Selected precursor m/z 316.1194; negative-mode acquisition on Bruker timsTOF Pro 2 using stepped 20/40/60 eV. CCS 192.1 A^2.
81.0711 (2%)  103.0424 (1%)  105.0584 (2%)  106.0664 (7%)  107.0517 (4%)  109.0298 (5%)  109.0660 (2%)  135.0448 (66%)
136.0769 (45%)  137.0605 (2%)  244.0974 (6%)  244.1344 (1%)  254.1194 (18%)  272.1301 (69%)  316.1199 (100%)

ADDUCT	[M-H]-
NEUTRAL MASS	317.1263
FORMULA	C17H19NO5
FRAGMENTS	272.1301 C16H18NO3-, 136.0769 C8H10NO-, 135.0448 C8H7O2-
NEUTRAL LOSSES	CO2 (carbon dioxide) to 272.1301
SMILES	CCc1oc(C(=O)Nc2cc(COC)cc(C(=O)O)c2)cc1C
